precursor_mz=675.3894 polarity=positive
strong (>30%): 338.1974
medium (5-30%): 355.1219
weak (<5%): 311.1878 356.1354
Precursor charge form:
[2M+H]+
Assigned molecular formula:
C19H23N5O
Number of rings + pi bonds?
11
Proper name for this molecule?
1-ethyl-N,1'-dimethyl-N-(1-phenylethyl)-1H,1'H-[3,4'-bipyrazole]-4-carboxamide
Compound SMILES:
CCn1cc(C(=O)N(C)C(C)c2ccccc2)c(-c2cnn(C)c2)n1
Instrument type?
Bruker timsTOF Pro 2
Energy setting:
20 eV
Collision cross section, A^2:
256.7
